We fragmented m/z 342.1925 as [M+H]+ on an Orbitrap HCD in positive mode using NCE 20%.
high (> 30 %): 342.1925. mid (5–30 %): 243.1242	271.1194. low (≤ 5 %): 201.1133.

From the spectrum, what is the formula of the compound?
C18H23N5O2
Which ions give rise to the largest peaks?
271.1194 C14H15N4O2+; 243.1242 C13H15N4O+
Structure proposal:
C1COC(C(=O)N2CCCC2)CN1c1nccn2nc(C3CC3)cc12
